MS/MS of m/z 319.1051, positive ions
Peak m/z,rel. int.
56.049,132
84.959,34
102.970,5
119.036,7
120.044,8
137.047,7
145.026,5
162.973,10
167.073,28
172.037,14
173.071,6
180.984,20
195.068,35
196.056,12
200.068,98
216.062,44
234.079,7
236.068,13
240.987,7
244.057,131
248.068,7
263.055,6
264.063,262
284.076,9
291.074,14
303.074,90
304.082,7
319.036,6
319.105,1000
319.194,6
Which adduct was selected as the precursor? [M+H]+. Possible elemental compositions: C10H21F2N2O3PS (-0.1 ppm), C17H13F3N2O (-0.5 ppm), C10H22O9S (-2.0 ppm), C13H22Cl2F2O2 (+4.2 ppm); 33 CHNOPSFCl formulas within 5 ppm. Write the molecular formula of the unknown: C17H13F3N2O. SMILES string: CCc1nc(=O)c2ccccc2n1-c1cccc(C(F)(F)F)c1. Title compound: 2-ethyl-1-[3-(trifluoromethyl)phenyl]-4(1H)-quinazolinone. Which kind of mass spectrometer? Orbitrap ID-X. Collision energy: NCE 20/60 merged.
